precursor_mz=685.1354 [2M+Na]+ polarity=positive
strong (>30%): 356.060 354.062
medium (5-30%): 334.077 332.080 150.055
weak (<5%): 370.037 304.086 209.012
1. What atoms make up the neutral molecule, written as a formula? C16H14ClN3O3
2. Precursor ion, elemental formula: C32H28Cl2N6NaO6+
3. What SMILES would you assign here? C1CCCc2c(-c3nc(-c4cccc(Cl)c4OC)no3)noc21
4. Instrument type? Bruker timsTOF Pro 2
5. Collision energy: 20/40/60 eV combined
6. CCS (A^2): 242.7
